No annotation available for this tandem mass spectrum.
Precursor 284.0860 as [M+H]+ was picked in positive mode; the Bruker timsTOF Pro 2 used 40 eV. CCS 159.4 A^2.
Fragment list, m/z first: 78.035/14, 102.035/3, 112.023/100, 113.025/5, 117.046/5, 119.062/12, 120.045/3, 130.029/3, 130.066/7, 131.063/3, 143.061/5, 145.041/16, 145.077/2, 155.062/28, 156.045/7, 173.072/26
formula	C15H13N3OS
name	N-(2-cyanophenyl)-3-(pyridin-2-ylsulfanyl)propanamide
smiles	N#Cc1ccccc1NC(=O)CCSc1ccccn1
